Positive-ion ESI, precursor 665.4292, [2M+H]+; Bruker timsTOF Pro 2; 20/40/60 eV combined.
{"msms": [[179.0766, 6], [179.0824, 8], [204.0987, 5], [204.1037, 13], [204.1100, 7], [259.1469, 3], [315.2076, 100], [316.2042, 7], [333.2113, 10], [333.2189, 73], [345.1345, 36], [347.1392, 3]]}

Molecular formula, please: C19H28N2O3
List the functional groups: amide; alcohol; benzene ring
SMILES: CN(CC1(O)CCCC1)C(=O)c1ccc(C(=O)NC(C)(C)C)cc1
Title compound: N4-tert-butyl-N1-[(1-hydroxycyclopentyl)methyl]-N1-methylbenzene-1,4-dicarboxamide
